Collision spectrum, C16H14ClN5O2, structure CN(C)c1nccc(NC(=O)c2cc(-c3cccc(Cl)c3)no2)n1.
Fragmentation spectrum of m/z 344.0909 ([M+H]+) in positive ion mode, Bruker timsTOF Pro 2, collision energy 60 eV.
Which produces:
71.060 (17), 75.023 (15, C6H3+), 95.061 (33), 111.000 (79, C6H4Cl+), 122.072 (100, C6H8N3+), 123.000 (31), 139.098 (44, C6H11N4+), 150.011 (74, C8H5ClN+), 165.077 (24, C7H9N4O+), 178.006 (22, C9H5ClNO+)
CCS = 189.3
